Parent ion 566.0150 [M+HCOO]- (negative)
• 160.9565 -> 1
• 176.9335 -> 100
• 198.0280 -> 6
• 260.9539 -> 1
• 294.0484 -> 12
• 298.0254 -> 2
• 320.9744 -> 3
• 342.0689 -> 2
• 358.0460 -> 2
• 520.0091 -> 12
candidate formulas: C16H17ClN5O9PS (-1.0 ppm), C23H14ClF2NO7S (+3.9 ppm), C20H16Cl2F3N3O4S (-4.4 ppm), C13H18Cl2F4N3O8P (+4.5 ppm), C25H9ClN7O3P (-4.8 ppm); 279 CHNOPSFCl formulas within 5 ppm
formula: C20H16Cl2F3N3O4S
precursor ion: C21H17Cl2F3N3O6S-
fragments: 198.0280 C8H3F3N3-, 176.9335 C6H3Cl2S-
class: Triazoles
smiles: OCC1OC(Sc2ccc(Cl)c(Cl)c2)C(O)C(n2cc(-c3cc(F)c(F)c(F)c3)nn2)C1O
instrument: Orbitrap ID-X
collision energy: NCE 15%
